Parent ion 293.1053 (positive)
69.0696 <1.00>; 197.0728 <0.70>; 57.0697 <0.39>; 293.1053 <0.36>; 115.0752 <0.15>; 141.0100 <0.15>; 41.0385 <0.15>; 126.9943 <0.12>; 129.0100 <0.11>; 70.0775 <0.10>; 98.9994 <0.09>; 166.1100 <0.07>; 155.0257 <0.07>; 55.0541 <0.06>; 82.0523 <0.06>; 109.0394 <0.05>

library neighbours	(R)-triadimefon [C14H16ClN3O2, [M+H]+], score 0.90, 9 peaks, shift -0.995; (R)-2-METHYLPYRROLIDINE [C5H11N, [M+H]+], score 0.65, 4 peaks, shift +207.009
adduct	[M+H]+
formula	C15H17ClN2O2
precursor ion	C15H18ClN2O2+
smiles	CC(C)(C)C(=O)C(Oc1ccc(Cl)cc1)n1ccnc1
name	Climbazole
instrument	Orbitrap ID-X
collision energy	NCE 20/30/60 merged
